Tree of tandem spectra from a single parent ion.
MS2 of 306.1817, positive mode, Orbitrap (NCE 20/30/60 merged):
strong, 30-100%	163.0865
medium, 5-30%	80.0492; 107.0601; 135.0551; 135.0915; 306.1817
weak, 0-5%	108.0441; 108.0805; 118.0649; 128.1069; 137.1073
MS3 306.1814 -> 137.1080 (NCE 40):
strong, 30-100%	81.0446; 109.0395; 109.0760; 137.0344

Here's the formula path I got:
C16H24N3O3+ -(C8H11NO3)-> C8H13N2+
- Which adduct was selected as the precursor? [M+H]+
- Anyone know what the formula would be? C16H23N3O3
- Report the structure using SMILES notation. CCn1cc(C(=O)N2CCCCC2CC(=O)O)c(C2CC2)n1
